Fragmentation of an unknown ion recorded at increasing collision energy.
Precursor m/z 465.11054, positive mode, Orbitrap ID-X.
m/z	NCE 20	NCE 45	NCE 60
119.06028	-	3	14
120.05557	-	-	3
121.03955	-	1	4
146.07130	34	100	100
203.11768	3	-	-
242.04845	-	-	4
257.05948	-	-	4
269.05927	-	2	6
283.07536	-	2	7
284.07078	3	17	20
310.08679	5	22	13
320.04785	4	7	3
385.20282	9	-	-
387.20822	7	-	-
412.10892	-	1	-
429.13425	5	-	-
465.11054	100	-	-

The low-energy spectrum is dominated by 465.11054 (C22H19Cl2N8+), the high-energy spectrum by 146.07130 (C8H8N3+).
1. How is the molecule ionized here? [M+H]+
2. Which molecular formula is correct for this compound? C22H18Cl2N8
3. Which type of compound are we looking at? Organoheterocyclic compounds > Diazines > Pyrimidines and pyrimidine derivatives
4. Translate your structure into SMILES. Cc1cnc(-c2cnc(NCCNc3ccc(C#N)cn3)nc2-c2ccc(Cl)cc2Cl)[nH]1
